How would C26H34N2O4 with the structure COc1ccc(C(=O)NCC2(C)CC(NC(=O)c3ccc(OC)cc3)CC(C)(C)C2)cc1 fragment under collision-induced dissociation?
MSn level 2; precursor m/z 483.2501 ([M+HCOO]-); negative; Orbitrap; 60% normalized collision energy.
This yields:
strong (>30%): 44.998
medium (5-30%): 41.998 [CNO-] 150.055
